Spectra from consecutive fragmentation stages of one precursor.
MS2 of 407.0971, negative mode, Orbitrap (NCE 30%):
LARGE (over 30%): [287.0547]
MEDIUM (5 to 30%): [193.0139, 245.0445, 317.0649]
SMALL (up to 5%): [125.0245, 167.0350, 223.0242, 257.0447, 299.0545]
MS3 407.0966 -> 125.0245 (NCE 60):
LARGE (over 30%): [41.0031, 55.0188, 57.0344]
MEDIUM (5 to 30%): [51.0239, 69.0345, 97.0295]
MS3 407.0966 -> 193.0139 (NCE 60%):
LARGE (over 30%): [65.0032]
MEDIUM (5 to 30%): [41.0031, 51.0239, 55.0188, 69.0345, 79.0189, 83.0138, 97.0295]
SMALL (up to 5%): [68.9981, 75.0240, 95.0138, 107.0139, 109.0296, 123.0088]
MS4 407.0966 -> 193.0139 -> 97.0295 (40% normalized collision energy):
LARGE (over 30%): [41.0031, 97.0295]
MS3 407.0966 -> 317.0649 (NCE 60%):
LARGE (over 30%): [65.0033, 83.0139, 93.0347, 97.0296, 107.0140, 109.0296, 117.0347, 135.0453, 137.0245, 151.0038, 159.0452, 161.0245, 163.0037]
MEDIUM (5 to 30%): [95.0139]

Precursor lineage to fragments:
C19H19O10- -(C13H14O7)-> C6H5O3-
C19H19O10- -(C10H14O5)-> C9H5O5- -(C4O3)-> C5H5O2-
C19H19O10- -(C3H6O3)-> C16H13O7-
Q: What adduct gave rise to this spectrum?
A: [M-H]-
Q: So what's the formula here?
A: C19H20O10
Q: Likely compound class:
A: Organooxygen compounds / Carbohydrates and carbohydrate conjugates
Q: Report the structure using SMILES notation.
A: O=C(c1ccc(O)cc1)c1c(O)cc(O)c(C2OC(CO)C(O)C(O)C2O)c1O
Q: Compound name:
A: Iriflophenone 3-C-glucoside
Q: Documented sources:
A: Aquilaria sinensis
